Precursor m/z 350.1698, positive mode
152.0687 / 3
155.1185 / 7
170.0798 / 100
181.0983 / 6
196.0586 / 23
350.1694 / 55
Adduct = [M+H]+
Candidate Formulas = C16H26F2NO3P (+2.0 ppm), C15H22F3N3O3 (+3.4 ppm), C23H24ClN (+8.0 ppm), C15H25ClF5N (+8.5 ppm); 51 CHNOPSFCl formulas within 10 ppm
Formula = C15H22F3N3O3
Smiles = Cc1noc(C)c1CCCNC(=O)N1CCC(O)(C(F)(F)F)CC1
Instrument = Bruker timsTOF Pro 2
Collision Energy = 20 eV
Ccs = 174.6
